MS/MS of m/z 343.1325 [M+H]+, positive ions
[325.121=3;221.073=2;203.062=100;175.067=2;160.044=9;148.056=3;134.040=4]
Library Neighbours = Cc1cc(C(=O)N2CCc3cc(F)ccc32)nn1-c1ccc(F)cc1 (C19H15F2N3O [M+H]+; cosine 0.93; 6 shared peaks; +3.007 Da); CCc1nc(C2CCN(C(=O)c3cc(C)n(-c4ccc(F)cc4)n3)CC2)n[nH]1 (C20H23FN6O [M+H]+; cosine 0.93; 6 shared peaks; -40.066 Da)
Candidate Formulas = C15H20ClFN4O2 (-1.9 ppm), C9H20F5N4O2P (+2.4 ppm), C16H15FN6O2 (+3.4 ppm), C11H21F2N4O4P (-4.7 ppm), C21H15FN4 (-8.3 ppm); 74 CHNOPSFCl formulas within 10 ppm
Formula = C16H15FN6O2
Rdbe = 12
Smiles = Cc1cc(C(=O)Nc2cnn(CC(N)=O)c2)nn1-c1ccc(F)cc1
Name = N-[1-(carbamoylmethyl)-1H-pyrazol-4-yl]-1-(4-fluorophenyl)-5-methyl-1H-pyrazole-3-carboxamide
Instrument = Bruker timsTOF Pro 2
Collision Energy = 40 eV
Ccs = 191.0
